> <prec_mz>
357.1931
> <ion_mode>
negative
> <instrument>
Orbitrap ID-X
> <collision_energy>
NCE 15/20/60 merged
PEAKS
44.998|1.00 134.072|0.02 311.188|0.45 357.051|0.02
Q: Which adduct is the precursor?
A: [M+HCOO]-
Q: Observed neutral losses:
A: CH2O2 (formic acid from the adduct) to 311.188
Q: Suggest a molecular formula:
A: C18H24N4O
Q: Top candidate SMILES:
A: CCc1ccc(CCNC(=O)C2CCCc3nnn(C)c32)cc1
